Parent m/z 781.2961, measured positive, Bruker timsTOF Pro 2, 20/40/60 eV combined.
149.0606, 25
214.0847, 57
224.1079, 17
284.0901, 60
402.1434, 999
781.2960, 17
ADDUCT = [2M+Na]+
FORMULA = C21H21N3O4
FRAGMENTS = 402.1434 C21H21N3NaO4+, 214.0847 C11H13NNaO2+
GROUPS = amide; benzene ring; morpholine
SMILES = CCOc1ccccc1C(=O)N1CCOCC1c1nc(-c2ccccc2)no1
NAME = 4-(2-ethoxybenzoyl)-3-(3-phenyl-1,2,4-oxadiazol-5-yl)morpholine
